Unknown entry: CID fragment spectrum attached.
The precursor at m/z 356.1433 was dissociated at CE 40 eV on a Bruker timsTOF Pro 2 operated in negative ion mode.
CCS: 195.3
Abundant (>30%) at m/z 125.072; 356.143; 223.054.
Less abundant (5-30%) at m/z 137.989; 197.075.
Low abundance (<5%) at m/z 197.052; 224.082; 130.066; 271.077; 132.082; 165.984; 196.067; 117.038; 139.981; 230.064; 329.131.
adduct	[M-H]-
neutral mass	357.1511
precursor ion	C19H22N3O2S-
fragments	223.054 C10H11N2O2S-, 197.075 C9H13N2OS-, 137.989 C5H2N2OS-, 130.066 C9H8N-
formula	C19H23N3O2S
rdbe	10
groups	amide; benzene ring; thiazole
smiles	Cc1cccc2c1CCN2C(=O)Cc1csc(NC(=O)C(C)(C)C)n1
name	2,2-dimethyl-N-{4-[2-(4-methyl-2,3-dihydro-1H-indol-1-yl)-2-oxoethyl]-1,3-thiazol-2-yl}propanamide
